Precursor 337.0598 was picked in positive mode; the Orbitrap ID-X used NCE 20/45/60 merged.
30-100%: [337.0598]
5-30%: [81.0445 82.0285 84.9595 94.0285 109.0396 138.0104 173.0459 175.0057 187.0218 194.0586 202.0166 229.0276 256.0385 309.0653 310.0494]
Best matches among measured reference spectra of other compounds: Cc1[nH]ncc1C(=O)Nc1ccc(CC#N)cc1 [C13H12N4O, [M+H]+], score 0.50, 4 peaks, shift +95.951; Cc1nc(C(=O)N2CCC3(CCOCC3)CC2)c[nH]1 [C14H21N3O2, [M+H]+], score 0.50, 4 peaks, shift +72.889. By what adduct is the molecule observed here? [M+H]+. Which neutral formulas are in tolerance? C15H9N6O2P (+0.2 ppm), C16H9ClN6O (-0.3 ppm), C14H18Cl2O5 (-1.8 ppm), C15H19Cl2FOS (+2.2 ppm), C8H15F2N2O8P (-2.6 ppm); 56 CHNOPSFCl formulas within 5 ppm. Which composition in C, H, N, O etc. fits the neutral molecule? C16H9ClN6O. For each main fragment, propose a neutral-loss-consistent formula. 309.0653 C15H10ClN6+. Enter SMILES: Clc1ccccc1-n1ncc2c1ncn1nc(-c3ccco3)nc21.
